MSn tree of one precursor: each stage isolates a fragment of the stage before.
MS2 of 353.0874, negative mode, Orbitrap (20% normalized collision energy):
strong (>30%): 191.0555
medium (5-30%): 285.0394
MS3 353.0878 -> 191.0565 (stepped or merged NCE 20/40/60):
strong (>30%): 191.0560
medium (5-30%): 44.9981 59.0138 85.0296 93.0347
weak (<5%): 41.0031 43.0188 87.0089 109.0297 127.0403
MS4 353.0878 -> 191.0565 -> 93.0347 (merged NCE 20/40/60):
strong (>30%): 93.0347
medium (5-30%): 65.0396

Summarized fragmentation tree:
C16H17O9- -(C9H6O3)-> C7H11O6- -(CH6O5)-> C6H5O-
Q: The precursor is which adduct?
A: [M-H]-
Q: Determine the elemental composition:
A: C16H18O9
Q: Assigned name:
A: 1-Caffeoylquinic acid
Q: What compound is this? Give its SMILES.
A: O(C(=O)C=Cc1ccc(O)c(O)c1)C1(C(=O)O)CC(O)C(O)C(O)C1
Q: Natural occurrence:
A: Morus alba, Cynara cardunculus and 1 more
